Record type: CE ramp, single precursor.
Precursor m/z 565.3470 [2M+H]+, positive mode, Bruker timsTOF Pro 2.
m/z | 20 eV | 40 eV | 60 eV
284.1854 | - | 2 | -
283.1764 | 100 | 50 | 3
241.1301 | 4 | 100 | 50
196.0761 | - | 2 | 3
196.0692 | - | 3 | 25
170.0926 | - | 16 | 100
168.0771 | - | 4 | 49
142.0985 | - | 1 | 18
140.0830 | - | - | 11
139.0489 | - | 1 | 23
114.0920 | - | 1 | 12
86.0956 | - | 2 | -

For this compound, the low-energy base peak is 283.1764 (C13H23N4O3+) and the high-energy base peak is 170.0926 (C7H12N3O2+).
Deduce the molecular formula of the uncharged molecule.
C13H22N4O3
Annotated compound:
N-ethyl-6,7-dioxo-N-(propan-2-yl)-octahydro-1H-[1,4]diazino[1,2-a]pyrazine-2-carboxamide
Can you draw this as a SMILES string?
CCN(C(=O)N1CCN2C(=O)C(=O)NCC2C1)C(C)C
